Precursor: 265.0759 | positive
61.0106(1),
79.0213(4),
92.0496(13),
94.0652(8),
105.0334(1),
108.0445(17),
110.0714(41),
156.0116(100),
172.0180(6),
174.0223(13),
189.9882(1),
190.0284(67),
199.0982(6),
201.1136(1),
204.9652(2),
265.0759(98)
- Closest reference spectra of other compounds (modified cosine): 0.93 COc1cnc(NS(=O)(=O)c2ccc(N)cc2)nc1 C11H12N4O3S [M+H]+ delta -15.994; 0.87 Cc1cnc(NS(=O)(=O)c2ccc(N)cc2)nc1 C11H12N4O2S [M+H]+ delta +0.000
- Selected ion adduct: [M+H]+
- Formula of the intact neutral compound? C11H12N4O2S
- Parent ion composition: C11H13N4O2S+
- Major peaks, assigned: 172.0180 C5H6N3O2S+, 156.0116 C6H6NO2S+, 110.0714 C5H8N3+, 94.0652 C6H8N+, 92.0496 C6H6N+
- What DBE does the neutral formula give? 8
- Molecule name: sulfamerazine
- Give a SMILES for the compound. Cc1ccnc(NS(=O)(=O)c2ccc(N)cc2)n1
- Instrument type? Orbitrap ID-X
- Energy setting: NCE 20%
